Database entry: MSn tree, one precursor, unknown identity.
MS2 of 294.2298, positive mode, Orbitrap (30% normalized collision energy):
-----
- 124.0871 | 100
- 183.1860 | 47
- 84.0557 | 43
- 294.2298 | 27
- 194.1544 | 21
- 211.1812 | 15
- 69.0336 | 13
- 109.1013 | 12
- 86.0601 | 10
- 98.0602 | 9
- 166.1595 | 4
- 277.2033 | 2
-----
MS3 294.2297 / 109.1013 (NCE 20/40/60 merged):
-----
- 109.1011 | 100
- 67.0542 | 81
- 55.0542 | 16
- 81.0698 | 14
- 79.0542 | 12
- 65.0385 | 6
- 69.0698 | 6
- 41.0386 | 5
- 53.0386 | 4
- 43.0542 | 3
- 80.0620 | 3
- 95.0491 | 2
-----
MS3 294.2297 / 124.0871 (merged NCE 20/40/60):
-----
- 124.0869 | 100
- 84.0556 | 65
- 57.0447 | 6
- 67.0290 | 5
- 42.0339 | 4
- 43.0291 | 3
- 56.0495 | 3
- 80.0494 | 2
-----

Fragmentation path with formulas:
C15H28N5O+, minus C7H15N5O gives C8H13+
C15H28N5O+, minus C9H18N2O gives C6H10N3+
1. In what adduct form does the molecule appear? [M+H]+
2. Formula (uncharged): C15H27N5O
3. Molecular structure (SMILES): CC(C)(C(=O)NCC1CCC(CN)CC1)n1ccc(N)n1
